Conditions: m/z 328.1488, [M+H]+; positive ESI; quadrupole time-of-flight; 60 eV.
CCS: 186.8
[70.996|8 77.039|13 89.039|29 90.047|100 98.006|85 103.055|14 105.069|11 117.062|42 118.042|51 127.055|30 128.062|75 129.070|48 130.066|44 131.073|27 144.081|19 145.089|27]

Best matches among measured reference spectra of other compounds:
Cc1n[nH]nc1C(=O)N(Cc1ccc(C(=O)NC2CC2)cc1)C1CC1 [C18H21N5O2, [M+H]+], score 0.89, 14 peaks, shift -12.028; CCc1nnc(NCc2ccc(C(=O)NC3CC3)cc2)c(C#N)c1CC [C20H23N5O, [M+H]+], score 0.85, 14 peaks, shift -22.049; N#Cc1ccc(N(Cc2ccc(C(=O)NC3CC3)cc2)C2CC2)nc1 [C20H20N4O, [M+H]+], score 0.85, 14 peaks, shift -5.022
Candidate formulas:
C13H16F3N7 (-1.2 ppm), C18H21N3OS (+3.0 ppm), C12H23F2N3O3S (-4.0 ppm); 41 CHNOPSFCl formulas within 10 ppm
Neutral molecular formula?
C18H21N3OS
Any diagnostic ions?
77.039 = phenyl
Proposed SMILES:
O=C(NC1CC1)c1ccc(CN(Cc2cncs2)C2CC2)cc1
